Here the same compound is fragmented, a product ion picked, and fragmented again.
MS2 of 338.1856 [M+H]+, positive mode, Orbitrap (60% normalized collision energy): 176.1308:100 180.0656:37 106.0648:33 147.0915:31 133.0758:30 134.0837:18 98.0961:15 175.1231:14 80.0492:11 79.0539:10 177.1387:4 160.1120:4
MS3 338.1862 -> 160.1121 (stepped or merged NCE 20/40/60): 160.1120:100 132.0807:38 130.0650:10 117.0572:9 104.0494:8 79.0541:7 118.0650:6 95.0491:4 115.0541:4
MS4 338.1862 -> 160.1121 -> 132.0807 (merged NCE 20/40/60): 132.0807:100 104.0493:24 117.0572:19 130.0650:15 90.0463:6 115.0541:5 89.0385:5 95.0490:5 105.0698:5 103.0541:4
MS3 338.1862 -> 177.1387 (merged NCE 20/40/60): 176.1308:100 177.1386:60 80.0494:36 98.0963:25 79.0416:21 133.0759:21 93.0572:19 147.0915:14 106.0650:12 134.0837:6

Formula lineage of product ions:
C20H24N3O2+ -(C9H10N2O2)-> C11H14N+ -(C2H4)-> C9H10N+
C20H24N3O2+ -(C9H7NO2)-> C11H17N2+
- Candidate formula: C20H23N3O2
- Report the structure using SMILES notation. O=C(c1ccc(C2CC2)[nH]c1=O)N1CCCCCC1c1ccncc1
